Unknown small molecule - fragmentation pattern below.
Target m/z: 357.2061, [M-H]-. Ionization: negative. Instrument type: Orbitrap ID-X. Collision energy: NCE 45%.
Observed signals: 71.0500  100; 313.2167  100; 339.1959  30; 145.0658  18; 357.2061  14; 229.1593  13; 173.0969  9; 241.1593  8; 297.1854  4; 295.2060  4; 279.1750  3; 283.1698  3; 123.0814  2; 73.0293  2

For [M-H]- the neutral molecule weighs 357.2061 + 1.0073 = 358.2134.
Within 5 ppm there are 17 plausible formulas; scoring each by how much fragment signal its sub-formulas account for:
C12H28F2N6O4 -1.8 ppm, 90%
C22H30O4 -2.9 ppm, 100%
C13H32FN4O4P -3.2 ppm, 96%
C15H30N6O2S -4.8 ppm, 90%
C22H30O4 accounts for the largest share of fragment intensity and is selected (-2.9 ppm, RDBE 8).
So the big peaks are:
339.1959 C22H27O3-, loss of water (H2O)
313.2167 C21H29O2-, loss of carbon dioxide (CO2)
297.1854 C20H25O2-, loss of acetic acid (C2H4O2)
295.2060 C21H27O-, loss of CH2O3
241.1593 C17H21O-, loss of C5H8O3
229.1593 C16H21O-, loss of C6H8O3
173.0969 C12H13O-, loss of C10H16O3
145.0658 C10H9O-, loss of C12H20O3
71.0500 C4H7O-, loss of C18H22O3
Annotated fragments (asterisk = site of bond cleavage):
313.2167 *CCC1(O)CCC2C3C=CC4=CC(=O)CCC4(C)C3CCC21C
297.1854 *CC1(O)CCC2C3C=CC4=CC(=O)CCC4(C)C3CCC21C
295.2060 *CCC1(*)CCC2C3C=CC4=CC(=O)CCC4(C)C3CCC21C
241.1593 *CC1C2C=CC3=CC(=O)CCC3(C)C2CCC1(*)C
Verdict: Canrenoic acid, formula C22H30O4, SMILES CC12CCC(=O)C=C1C=CC1C2CCC2(C)C1CCC2(O)CCC(=O)O.
